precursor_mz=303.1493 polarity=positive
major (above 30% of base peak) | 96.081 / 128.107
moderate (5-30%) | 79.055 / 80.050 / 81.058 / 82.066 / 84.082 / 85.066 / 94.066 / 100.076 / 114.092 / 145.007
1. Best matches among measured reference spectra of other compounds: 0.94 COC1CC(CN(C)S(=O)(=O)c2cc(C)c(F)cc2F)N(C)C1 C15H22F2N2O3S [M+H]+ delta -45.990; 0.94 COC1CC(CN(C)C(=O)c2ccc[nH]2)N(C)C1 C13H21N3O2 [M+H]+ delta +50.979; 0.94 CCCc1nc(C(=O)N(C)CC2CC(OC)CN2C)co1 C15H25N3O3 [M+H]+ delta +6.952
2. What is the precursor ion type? [M+H]+
3. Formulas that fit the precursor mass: C12H19F5N2O (+0.9 ppm), C14H23ClF4 (-1.4 ppm), C12H22N4O3S (+2.5 ppm), C13H23N2O4P (+8.2 ppm), C15H24FO3P (-8.9 ppm); 31 CHNOPSFCl formulas within 10 ppm
4. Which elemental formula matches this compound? C12H22N4O3S
5. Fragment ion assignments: 145.007 C4H5N2O2S+, 128.107 C7H14NO+, 114.092 C6H12NO+, 96.081 C6H10N+, 94.066 C6H8N+, 82.066 C5H8N+, 81.058 C5H7N+, 80.050 C5H6N+
6. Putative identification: N-{[(2S,4S)-4-methoxy-1-methylpyrrolidin-2-yl]methyl}-N,1-dimethyl-1H-pyrazole-4-sulfonamide
7. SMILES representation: COC1CC(CN(C)S(=O)(=O)c2cnn(C)c2)N(C)C1
8. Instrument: Bruker timsTOF Pro 2
9. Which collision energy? 40 eV
10. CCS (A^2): 164.7
